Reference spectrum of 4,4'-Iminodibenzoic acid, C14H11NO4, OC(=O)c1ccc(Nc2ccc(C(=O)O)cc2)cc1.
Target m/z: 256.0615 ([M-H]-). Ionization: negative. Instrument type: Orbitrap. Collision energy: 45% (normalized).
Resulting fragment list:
+++ > 30 %:
168.0811 [C12H10N-]
++ 5–30 %:
212.0711 [C13H10NO2-] 166.0654 [C12H8N-]
